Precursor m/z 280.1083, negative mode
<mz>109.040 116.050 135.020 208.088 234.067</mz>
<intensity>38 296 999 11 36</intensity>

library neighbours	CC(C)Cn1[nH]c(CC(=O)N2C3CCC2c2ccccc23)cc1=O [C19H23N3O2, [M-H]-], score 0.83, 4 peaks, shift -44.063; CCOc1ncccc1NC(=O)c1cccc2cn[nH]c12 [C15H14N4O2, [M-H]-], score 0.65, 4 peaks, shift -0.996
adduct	[M-H]-
neutral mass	281.1164
formula	C16H15N3O2
fragments	234.067 C14H8N3O-, 135.020 C6H3N2O2-, 116.050 C8H6N-, 109.040 C5H5N2O-
groups	amide; benzene ring; pyridine; indole
smiles	CCn1c(C(=O)Nc2cnccc2O)cc2ccccc21
name	1-ethyl-N-(4-hydroxypyridin-3-yl)-1H-indole-2-carboxamide
instrument	Bruker timsTOF Pro 2
collision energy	40 eV
ccs	174.3
